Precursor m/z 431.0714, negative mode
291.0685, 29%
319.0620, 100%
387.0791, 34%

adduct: [M-H]-
formula: C23H14ClFN4O2
fragments: 291.0685 C16H8FN4O-
groups: ketone; benzene ring; pyrimidine; aryl fluoride; aryl chloride
smiles: O=C(Cn1c(=O)n2nc(-c3cccc(F)c3)nc2c2ccccc21)c1cccc(Cl)c1
instrument: Orbitrap ID-X
collision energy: 30% (normalized)
